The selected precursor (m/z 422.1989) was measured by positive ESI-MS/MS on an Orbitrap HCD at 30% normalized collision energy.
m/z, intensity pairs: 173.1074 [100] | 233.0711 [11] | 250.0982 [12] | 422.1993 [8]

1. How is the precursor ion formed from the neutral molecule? [M+H]+
2. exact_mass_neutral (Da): 421.1903
3. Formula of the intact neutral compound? C26H23N5O
4. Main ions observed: 250.0982 C15H12N3O+; 233.0711 C15H9N2O+; 173.1074 C11H13N2+
5. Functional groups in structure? amide; benzene ring; pyridine; imidazole
6. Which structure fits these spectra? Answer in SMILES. c12ccccc1c(C(=O)NC(c1nc3ccccc3[nH]1)C(C)C)cc(-c1cccnc1)n2
